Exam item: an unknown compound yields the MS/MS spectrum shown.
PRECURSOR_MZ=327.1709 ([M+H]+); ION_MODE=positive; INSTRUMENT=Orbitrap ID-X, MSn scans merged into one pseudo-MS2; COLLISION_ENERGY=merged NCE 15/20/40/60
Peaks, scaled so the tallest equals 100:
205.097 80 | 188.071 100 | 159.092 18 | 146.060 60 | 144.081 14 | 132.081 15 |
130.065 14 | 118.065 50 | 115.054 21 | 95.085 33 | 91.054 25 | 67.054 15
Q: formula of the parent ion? C19H23N2O3+. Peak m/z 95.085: C7H11+. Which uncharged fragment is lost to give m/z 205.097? C8H10O. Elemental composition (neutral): C19H22N2O3. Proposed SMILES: N(C(=O)CC1=CCCCC1)C(Cc1c[nH]c2ccccc12)C(=O)O.
